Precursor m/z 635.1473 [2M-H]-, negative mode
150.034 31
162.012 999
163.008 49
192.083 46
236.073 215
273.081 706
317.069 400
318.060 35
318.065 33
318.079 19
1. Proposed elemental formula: C16H15ClN2O3
2. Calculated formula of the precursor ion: C32H29Cl2N4O6-
3. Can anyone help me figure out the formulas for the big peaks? 317.069 C16H14ClN2O3-, 273.081 C15H14ClN2O-, 162.012 C9H5ClN-
4. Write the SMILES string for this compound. O=C(O)C1CCCN(C(=O)c2cc(Cl)cc3cccnc23)C1
5. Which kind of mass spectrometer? Bruker timsTOF Pro 2
6. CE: 60 eV
7. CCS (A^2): 234.9
